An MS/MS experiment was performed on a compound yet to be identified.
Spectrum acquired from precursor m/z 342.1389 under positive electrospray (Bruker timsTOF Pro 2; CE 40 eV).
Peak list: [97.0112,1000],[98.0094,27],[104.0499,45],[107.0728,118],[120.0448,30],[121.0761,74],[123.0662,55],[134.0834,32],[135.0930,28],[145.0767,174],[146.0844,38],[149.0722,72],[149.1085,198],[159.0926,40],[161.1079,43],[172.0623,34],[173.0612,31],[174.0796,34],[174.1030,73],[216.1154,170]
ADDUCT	[M+H]+
NEUTRAL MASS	341.1310
PRECURSOR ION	C17H20N5OS+
FRAGMENTS	149.1085 C9H13N2+; 145.0767 C9H9N2+; 121.0761 C7H9N2+; 107.0728 C7H9N+; 97.0112 C5H5S+
FORMULA	C17H19N5OS
RDBE	11
GROUPS	amide; pyridine; thiophene
SMILES	CCN(C(=O)c1cn(Cc2cccs2)nn1)C(C)c1ccncc1
